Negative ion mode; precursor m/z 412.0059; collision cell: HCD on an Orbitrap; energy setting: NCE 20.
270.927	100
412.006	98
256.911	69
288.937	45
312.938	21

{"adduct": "[M-H]-", "neutral_mass": "413.0142", "formula": "C16H17BrClN3O3", "rdbe": "9", "np_class": "Alkaloids; Anthranilic acid alkaloids", "smiles": "O=C(CC1NCCCC1O)Cn1cnc2cc(Br)c(Cl)cc2c1=O", "name": "Halofuginone", "reported_from": "Hydrangea febrifuga"}
